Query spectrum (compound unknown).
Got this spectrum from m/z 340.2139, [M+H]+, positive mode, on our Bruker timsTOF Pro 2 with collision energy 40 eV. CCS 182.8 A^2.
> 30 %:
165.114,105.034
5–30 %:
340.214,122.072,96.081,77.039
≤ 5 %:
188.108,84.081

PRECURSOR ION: C19H26N5O+
DIAGNOSTIC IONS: 105.034 = benzoyl; 84.081 = tetrahydropyridinium (piperidine type); 77.039 = phenyl
FORMULA: C19H25N5O
SMILES: O=C(c1ccccc1)N1CCC(CN2CCC(c3nnc[nH]3)CC2)C1
